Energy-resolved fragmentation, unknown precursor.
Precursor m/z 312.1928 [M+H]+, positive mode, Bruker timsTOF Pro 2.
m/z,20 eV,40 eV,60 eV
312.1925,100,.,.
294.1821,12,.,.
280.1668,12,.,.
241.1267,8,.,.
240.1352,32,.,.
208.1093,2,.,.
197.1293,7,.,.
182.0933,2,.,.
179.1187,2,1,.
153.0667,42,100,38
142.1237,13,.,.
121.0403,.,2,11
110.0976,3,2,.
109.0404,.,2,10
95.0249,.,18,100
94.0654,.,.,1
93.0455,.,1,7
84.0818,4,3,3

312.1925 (C15H26N3O4+) dominates at low energy and 95.0249 (C4H3N2O+) at high energy.
{"fragments": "294.1821 C15H24N3O3+; 280.1668 C14H22N3O3+; 240.1352 C11H18N3O3+; 153.0667 C7H9N2O2+; 142.1237 C8H16NO+; 121.0403 C6H5N2O+; 109.0404 C5H5N2O+; 95.0249 C4H3N2O+", "formula": "C15H25N3O4", "smiles": "COCCn1ccc(C(=O)N2CC(COC)OC(C)(C)C2)n1"}
